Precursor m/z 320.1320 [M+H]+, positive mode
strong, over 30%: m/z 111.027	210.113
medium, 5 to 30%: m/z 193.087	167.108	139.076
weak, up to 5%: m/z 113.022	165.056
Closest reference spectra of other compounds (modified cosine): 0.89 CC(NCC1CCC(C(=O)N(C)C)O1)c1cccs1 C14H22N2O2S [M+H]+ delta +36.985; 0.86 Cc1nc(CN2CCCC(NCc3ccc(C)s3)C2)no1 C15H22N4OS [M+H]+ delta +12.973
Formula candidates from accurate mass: C17H21NO3S (+1.6 ppm), C10H15F6N5 (+4.9 ppm), C14H20ClF2N3O (-4.9 ppm); 41 CHNOPSFCl formulas within 10 ppm
Elemental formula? C17H21NO3S
Key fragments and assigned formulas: 210.113 C11H16NO3+; 193.087 C11H13O3+; 167.108 C10H15O2+; 139.076 C8H11O2+; 111.027 C6H7S+
Seeing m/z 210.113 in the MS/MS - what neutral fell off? C6H6S
Elucidated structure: O(CC)c1ccc(C(=O)NC(C)c2cccs2)cc1OCC
Instrument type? Bruker timsTOF Pro 2
Energy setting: 20 eV
CCS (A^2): 179.9
